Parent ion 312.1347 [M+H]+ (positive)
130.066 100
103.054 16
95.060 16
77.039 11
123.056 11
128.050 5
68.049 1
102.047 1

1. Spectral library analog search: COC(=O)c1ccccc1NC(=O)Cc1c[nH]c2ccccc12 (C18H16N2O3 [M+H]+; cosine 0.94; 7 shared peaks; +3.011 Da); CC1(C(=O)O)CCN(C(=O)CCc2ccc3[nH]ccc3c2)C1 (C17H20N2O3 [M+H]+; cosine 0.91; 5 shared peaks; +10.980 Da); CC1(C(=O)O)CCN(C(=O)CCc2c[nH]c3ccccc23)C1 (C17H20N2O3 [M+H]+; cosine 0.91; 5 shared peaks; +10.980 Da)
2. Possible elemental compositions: C17H17N3O3 (+1.4 ppm), C8H22N7O2PS (-6.1 ppm), C7H18ClF4N7 (+8.3 ppm); 36 CHNOPSFCl formulas within 10 ppm
3. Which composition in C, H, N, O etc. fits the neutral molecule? C17H17N3O3
4. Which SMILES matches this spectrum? COC(=O)c1[nH]c(C)cc1NC(=O)Cc1c[nH]c2ccccc12
5. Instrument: Bruker timsTOF Pro 2
6. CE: 60 eV
7. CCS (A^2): 172.7
